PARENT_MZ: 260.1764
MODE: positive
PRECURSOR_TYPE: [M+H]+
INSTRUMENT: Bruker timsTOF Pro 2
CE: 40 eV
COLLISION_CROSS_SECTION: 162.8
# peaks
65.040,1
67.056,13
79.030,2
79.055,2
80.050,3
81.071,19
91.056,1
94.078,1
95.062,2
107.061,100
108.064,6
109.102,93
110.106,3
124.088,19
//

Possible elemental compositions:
C12H22FN3O2 (-1.9 ppm), C15H21N3O (+2.6 ppm), C14H26ClNO (-4.5 ppm), C10H21F4N3 (+7.6 ppm), C8H18FN9 (+8.5 ppm); 6 CHNOPSFCl formulas within 10 ppm
From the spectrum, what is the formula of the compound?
C15H21N3O
Main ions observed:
124.088 C6H10N3+, 109.102 C8H13+, 107.061 C6H7N2+, 81.071 C6H9+, 67.056 C5H7+
Proposed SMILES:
CC(NC(=O)C1CCC2(CC1)CC2)c1cnccn1
